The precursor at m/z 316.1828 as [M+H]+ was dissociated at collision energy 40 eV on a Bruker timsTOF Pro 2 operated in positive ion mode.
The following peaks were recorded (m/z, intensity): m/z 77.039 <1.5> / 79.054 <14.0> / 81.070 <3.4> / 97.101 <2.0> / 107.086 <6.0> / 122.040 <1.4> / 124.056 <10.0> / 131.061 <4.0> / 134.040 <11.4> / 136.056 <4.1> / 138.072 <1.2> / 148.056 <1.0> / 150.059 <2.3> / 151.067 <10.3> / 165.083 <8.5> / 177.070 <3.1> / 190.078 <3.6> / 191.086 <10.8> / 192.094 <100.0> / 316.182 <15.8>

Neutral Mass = 315.1747
Precursor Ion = C18H23FN3O+
Fragments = 192.094 C10H11FN3+, 107.086 C8H11+, 79.054 C6H7+
Formula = C18H22FN3O
Rdbe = 9
Groups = amide; benzene ring; imidazole; aryl fluoride
Smiles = Cn1cnc(-c2ccc(F)cc2)c1NC(=O)CCC1CCCC1
